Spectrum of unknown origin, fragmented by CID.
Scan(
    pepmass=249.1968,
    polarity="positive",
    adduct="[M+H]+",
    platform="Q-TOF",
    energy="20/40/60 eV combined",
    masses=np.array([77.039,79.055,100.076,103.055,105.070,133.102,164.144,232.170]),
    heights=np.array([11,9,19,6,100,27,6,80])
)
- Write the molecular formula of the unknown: C15H24N2O
- Translate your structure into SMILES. Cc1ccc(CC(C)N(C)C(=O)CCCN)cc1
